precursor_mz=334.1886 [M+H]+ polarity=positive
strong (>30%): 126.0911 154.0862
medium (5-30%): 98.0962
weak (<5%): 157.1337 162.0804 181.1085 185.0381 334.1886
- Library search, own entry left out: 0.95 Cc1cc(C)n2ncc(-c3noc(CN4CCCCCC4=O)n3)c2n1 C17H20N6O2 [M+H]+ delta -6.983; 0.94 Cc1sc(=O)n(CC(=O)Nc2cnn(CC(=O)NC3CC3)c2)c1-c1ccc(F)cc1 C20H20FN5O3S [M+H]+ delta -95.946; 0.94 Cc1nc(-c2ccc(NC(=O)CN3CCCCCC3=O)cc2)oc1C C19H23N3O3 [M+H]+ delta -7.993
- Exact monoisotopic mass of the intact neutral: 333.1801
- Chemical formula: C16H23N5O3
- Note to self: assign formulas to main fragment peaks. 154.0862 C8H12NO2+; 126.0911 C7H12NO+; 98.0962 C6H12N+
- Moieties: amide, lactam, pyrrolidine
- Putative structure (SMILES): O=C(CN1CCCCCC1=O)NC1CCN(c2ncc[nH]c2=O)C1
- Instrument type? Orbitrap ID-X
- Energy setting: NCE 30
